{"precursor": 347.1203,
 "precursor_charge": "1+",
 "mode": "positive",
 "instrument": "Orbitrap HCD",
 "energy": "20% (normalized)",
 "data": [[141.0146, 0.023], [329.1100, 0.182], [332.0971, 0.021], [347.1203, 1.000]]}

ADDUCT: [M+H]+
CANDIDATE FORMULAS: C18H16F2N2O3 (+0.4 ppm), C12H22Cl2F2N4O (-2.5 ppm), C15H17F3N2O4 (-2.9 ppm), C12H17F2N6O2P (+3.3 ppm), C16H21F2O4P (-4.4 ppm); 46 CHNOPSFCl formulas within 5 ppm
FORMULA: C18H16F2N2O3
FRAGMENTS: 329.1100 C18H15F2N2O2+
NEUTRAL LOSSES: H2O (water) to 329.1100
GROUPS: amide; lactam; methoxy; benzene ring; aryl fluoride
SMILES: COc1ccc(NC(=O)c2c(F)cccc2F)cc1N1CCCC1=O
